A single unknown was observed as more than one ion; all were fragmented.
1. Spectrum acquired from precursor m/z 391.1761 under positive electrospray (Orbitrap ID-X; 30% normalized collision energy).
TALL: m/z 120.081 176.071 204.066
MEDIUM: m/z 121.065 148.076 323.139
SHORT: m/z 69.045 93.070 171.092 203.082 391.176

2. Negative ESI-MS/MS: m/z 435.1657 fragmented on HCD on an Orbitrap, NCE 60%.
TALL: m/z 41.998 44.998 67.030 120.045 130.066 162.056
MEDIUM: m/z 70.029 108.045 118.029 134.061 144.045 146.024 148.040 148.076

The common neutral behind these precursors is 390.1688 from 391.1761 as [M+H]+, 390.1675 from 435.1657 as [M+HCOO]-.
{"formula": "C22H22N4O3", "fragments": "from the [M+H]+ precursor, 204.066 C11H10NO3+, 176.071 C10H10NO2+, 148.076 C9H10NO+, 121.065 C8H9O+, 120.081 C8H10N+", "smiles": "CC1Oc2ccccc2N(CC(=O)NCc2ccccc2Cn2ccnc2)C1=O"}
